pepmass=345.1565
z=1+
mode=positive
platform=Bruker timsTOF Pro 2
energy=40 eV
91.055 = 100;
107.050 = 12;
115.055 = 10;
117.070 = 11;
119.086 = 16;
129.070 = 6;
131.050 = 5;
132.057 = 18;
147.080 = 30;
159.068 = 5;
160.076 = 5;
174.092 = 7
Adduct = [M+H]+
Formula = C17H20N4O4
Smiles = COc1ccccc1C1(NC(=O)c2cn(C3COCC3O)nn2)CC1
